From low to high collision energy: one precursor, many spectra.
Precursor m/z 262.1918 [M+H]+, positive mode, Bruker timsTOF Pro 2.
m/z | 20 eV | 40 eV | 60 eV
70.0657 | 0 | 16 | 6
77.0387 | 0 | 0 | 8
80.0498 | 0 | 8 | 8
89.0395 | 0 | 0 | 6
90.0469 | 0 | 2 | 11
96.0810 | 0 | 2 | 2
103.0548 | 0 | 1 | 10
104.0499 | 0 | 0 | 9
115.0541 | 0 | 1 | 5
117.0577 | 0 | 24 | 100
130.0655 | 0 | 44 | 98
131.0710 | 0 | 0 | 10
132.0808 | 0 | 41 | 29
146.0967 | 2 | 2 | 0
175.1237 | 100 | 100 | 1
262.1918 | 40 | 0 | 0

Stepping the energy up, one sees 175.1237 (C11H15N2+) lose its lead to 117.0577 (C8H7N+).
FRAGMENTS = 175.1237 C11H15N2+, 132.0808 C9H10N+, 130.0655 C9H8N+, 117.0577 C8H7N+, 90.0469 C7H6+, 70.0657 C4H8N+
FORMULA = C15H23N3O
NAME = N-propyl-2-[4-(pyridin-4-yl)piperidin-1-yl]acetamide
SMILES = CCCNC(=O)CN1CCC(c2ccncc2)CC1
